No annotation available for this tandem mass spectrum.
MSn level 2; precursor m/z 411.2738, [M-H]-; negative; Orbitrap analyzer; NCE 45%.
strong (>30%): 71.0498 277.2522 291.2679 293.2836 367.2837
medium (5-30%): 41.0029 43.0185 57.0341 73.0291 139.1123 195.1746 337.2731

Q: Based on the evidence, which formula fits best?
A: C23H40O6
Q: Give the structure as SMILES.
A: CC(=CC(C)CC(CO)CC(C)CC(C)C(C)O)C=C(CC(C)C(=O)O)C(=O)O
